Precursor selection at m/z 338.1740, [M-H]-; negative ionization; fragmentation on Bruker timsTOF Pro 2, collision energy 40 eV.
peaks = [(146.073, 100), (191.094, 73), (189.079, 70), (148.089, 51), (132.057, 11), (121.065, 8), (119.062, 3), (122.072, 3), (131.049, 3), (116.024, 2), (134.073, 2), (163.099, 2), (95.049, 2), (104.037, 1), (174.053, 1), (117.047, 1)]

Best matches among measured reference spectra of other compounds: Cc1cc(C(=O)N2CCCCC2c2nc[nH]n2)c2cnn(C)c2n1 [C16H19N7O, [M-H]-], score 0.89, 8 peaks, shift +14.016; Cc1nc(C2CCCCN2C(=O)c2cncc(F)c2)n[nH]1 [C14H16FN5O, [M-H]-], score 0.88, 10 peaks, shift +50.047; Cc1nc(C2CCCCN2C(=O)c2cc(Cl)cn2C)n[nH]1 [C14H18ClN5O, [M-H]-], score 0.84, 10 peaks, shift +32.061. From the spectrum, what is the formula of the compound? C17H21N7O. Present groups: amide; pyridine; piperidine; pyrazole. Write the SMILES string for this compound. Cc1nc(C2CCCCN2C(=O)c2cc(C)nc3c2cnn3C)n[nH]1.
